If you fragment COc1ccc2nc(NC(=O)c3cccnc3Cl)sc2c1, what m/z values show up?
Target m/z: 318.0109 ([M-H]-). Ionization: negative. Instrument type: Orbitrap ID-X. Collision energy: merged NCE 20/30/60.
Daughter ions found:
Abundant, 30-100%: [162.9962	190.9911	302.9873 [C13H6ClN3O2S-]	318.0108 [C14H9ClN3O2S-]]
Less abundant, 5-30%: [135.9855]
Low abundance, 0-5%: [111.9954 [C5H3ClN-]	268.0179 [C13H6N3O2S-]]
